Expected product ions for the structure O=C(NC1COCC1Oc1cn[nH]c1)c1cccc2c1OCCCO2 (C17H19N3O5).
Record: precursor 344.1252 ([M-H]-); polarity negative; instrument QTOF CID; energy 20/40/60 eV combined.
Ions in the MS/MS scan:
**Big peaks, > 30 %** 82.0172 / 303.0860 / 344.1252
**Mid-size peaks, 5–30 %** 151.0517 / 152.0353 / 191.0585 / 192.0665 / 221.0693 / 234.0770
**Small peaks, ≤ 5 %** 108.0216 / 121.0406 / 148.0402 / 149.0610 / 150.0436 / 175.0277 / 178.0642 / 220.0617 / 287.1043 / 314.1141
